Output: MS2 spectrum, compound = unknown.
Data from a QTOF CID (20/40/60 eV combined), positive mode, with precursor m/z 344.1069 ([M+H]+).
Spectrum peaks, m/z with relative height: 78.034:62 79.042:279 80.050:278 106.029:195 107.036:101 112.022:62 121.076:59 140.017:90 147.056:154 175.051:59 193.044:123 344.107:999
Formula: C17H17N3O3S
Smiles: COc1ccc(NC(=O)C2CSCN2C(=O)c2ccncc2)cc1
